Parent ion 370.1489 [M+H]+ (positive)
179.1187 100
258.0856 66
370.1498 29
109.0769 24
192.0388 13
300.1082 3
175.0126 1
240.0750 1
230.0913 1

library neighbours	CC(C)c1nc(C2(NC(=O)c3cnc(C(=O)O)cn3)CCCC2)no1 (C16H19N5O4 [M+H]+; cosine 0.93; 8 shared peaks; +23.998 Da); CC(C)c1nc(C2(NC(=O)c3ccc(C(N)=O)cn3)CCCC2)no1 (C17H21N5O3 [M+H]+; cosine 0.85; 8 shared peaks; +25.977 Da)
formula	C16H18F3N5O2
fragments	300.1082 C12H13F3N5O+, 258.0856 C11H11F3N3O+, 192.0388 C6H5F3N3O+
groups	amide; trifluoromethyl
smiles	CC(C)c1nc(C2(NC(=O)c3cncc(C(F)(F)F)n3)CCCC2)no1
instrument	Bruker timsTOF Pro 2
collision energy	20 eV
ccs	183.1
